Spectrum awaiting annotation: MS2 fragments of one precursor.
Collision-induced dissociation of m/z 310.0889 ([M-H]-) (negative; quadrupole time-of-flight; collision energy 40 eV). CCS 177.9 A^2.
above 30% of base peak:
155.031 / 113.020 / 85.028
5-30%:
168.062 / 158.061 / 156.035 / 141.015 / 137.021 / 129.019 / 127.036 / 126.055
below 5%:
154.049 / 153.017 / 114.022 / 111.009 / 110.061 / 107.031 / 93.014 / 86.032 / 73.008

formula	C15H15F2NO4
smiles	O=C(O)C1CC1C(=O)N1CCOC(c2ccc(F)c(F)c2)C1
